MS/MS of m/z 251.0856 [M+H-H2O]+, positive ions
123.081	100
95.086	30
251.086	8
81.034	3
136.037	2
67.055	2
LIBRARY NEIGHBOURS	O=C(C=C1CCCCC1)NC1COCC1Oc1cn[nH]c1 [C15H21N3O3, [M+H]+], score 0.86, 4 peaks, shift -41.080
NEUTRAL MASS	268.0882
CANDIDATE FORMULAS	C12H13F5O (+0.9 ppm), C12H16N2O3S (+2.7 ppm), C7H17ClN6OS (+5.9 ppm); 29 CHNOPSFCl formulas within 10 ppm
FORMULA	C12H16N2O3S
FRAGMENTS	123.081 C8H11O+, 95.086 C7H11+
SMILES	O=C(NC1CCCCCC1C(=O)O)c1cscn1
INSTRUMENT	Bruker timsTOF Pro 2
COLLISION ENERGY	20 eV
CCS	153.0
